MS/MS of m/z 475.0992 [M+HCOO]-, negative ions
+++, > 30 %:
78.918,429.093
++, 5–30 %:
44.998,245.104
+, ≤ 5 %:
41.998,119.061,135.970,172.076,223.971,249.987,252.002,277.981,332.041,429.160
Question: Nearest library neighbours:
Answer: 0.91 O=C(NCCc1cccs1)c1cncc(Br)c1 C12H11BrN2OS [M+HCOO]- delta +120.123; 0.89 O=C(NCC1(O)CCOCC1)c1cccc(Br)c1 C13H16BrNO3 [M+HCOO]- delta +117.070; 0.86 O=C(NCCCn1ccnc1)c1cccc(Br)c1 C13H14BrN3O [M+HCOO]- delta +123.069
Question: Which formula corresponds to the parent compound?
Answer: C20H23BrN4O2
Question: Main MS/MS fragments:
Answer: 429.093 C20H22BrN4O2-; 245.104 C12H13N4O2-; 78.918 Br-
Question: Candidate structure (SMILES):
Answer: O=C(NCc1cnc2n1CCCC2)C1CCCN1C(=O)c1ccc(Br)cc1
Question: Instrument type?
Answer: Orbitrap ID-X
Question: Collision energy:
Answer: merged NCE 15/20/60
